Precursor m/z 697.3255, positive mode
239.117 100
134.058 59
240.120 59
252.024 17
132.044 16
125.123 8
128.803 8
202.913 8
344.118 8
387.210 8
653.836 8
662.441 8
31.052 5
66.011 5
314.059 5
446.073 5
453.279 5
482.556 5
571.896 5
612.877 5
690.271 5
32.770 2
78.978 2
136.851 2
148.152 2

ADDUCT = [2M+H]+
FORMULA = C20H20N4O2
GROUPS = amide; aniline nitrogen; benzene ring
SMILES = CN(C(=O)c1cccc(NCc2noc(C3CC3)n2)c1)c1ccccc1
INSTRUMENT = Bruker timsTOF Pro 2
COLLISION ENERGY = 60 eV
CCS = 248.0
